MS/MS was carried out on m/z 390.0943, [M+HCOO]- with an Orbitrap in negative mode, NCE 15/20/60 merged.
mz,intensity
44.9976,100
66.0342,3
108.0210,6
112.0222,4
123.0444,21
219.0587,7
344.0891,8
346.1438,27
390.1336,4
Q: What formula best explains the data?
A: C17H19N3OS2
Q: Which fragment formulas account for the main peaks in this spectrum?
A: 344.0891 C17H18N3OS2-, 219.0587 C11H11N2OS-, 112.0222 C5H6NS-, 66.0342 C4H4N-
Q: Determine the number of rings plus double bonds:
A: 10
Q: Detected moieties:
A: amide; thiophene; thiazole
Q: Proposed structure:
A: Cc1csc(CCNC(=O)CC(c2ccsc2)n2cccc2)n1
Q: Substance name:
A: EiM08-39271
